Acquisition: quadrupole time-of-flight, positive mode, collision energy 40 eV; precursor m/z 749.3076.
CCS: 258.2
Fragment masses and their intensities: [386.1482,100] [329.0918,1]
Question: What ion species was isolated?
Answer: [2M+Na]+
Question: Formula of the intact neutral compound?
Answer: C21H21N3O3
Question: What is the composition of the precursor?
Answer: C42H42N6NaO6+
Question: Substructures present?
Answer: amide, lactam, benzene ring
Question: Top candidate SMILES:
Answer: O=C(Nc1ccccc1C(=O)NC1CC1)c1cccc(N2CCCC2=O)c1
